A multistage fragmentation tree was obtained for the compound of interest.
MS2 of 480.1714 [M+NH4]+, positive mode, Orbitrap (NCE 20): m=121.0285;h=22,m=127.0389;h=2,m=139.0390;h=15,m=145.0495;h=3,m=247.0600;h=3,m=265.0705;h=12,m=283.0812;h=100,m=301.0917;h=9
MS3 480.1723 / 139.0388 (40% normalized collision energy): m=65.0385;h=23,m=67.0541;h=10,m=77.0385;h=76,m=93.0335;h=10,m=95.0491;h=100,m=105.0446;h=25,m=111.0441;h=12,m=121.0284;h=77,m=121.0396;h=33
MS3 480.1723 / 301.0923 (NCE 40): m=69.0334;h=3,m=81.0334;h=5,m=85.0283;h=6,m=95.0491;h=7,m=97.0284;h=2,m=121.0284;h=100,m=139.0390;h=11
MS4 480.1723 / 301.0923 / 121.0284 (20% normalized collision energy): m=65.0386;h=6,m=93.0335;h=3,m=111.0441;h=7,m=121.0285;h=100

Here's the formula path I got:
C19H30NO13+, minus C12H23NO10 gives C7H7O3+
C19H30NO13+, minus C6H13NO5 gives C13H17O8+, minus C6H12O6 gives C7H5O2+
1. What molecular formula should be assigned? C19H26O13
2. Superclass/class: Organooxygen compounds / Carbohydrates and carbohydrate conjugates
3. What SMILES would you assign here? O=C(OCC1OC(OC2(CO)OC(CO)C(O)C2O)C(O)C(O)C1O)c1ccc(O)cc1
